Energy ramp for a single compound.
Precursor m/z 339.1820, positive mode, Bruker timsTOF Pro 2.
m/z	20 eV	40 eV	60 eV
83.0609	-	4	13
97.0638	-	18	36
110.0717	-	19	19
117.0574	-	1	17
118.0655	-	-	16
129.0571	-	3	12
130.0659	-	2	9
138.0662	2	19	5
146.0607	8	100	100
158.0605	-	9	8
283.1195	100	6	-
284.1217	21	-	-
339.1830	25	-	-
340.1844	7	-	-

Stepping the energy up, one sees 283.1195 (C15H15N4O2+) lose its lead to 146.0607 (C9H8NO+).
adduct	[M+H]+
fragments	283.1195 C15H15N4O2+, 146.0607 C9H8NO+, 138.0662 C6H8N3O+, 129.0571 C9H7N+, 118.0655 C8H8N+, 117.0574 C8H7N+, 110.0717 C5H8N3+, 83.0609 C4H7N2+
formula	C19H22N4O2
smiles	c1(C)cc(NC(=O)COc2ccc3ncccc3c2)n(C(C)(C)C)n1
